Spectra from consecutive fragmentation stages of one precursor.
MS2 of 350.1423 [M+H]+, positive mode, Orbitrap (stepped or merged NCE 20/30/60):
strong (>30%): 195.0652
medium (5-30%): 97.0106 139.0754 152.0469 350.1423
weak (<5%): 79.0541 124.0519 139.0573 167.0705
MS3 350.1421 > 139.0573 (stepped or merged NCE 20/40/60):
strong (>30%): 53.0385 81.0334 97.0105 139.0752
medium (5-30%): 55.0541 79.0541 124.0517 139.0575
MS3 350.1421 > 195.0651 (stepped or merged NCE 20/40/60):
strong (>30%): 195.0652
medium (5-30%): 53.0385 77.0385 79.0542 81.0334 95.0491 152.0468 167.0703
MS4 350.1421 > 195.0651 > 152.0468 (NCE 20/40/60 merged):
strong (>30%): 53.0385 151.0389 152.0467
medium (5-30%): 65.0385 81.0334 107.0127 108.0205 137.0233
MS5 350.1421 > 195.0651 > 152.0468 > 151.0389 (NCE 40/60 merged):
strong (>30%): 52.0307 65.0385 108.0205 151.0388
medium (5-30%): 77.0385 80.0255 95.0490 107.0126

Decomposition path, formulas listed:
C18H24NO4S+ -(C10H13NO4)-> C8H11S+
C18H24NO4S+ -(C8H13NS)-> C10H11O4+ -(C2H3O)-> C8H8O3+ -(H)-> C8H7O3+
- What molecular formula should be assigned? C18H23NO4S
- Any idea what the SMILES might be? COc1cc(C(=O)NCC(C)(C)c2ccsc2)cc(OC)c1OC
